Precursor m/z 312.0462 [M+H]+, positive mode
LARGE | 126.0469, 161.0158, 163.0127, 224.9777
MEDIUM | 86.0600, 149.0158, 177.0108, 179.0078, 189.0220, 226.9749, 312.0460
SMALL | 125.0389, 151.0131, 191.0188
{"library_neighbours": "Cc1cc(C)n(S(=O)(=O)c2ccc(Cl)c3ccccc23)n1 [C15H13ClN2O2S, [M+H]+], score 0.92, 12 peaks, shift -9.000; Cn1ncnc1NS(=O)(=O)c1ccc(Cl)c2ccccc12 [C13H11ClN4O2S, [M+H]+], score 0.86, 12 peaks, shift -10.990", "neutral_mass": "311.0383", "candidate_formulas": "C9H11F2N3O5S (+0.6 ppm), C14H14ClNO3S (+2.0 ppm), C12H5N7O4 (-4.4 ppm), C12H11ClFN5S (-5.9 ppm); 76 CHNOPSFCl formulas within 10 ppm", "formula": "C14H14ClNO3S", "fragments": "224.9777 C10H6ClO2S+, 161.0158 C10H6Cl+, 126.0469 C10H6+, 125.0389 C10H5+, 86.0600 C4H8NO+", "rdbe": "8", "smiles": "O=S(=O)(c1ccc(Cl)c2ccccc12)N1CCOCC1", "instrument": "Bruker timsTOF Pro 2", "collision_energy": "20/40/60 eV combined", "ccs": "161.1"}
